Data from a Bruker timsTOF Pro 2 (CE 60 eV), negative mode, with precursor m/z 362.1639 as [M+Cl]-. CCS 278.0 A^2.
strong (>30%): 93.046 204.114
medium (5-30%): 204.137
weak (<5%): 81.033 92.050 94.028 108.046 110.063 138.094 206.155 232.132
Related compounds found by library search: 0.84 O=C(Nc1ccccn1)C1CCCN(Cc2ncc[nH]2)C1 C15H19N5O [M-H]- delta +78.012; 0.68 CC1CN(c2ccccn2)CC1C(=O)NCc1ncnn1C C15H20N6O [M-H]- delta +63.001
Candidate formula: C19H25N3O2
Main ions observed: 204.114 C11H14N3O-; 138.094 C8H12NO-; 93.046 C5H5N2-
Total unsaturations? 9
Substructure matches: amide, pyridine, piperidine
Write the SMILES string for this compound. C1CCCC2C1C2C(=O)N1CCC(C(=O)Nc2ccncc2)CC1
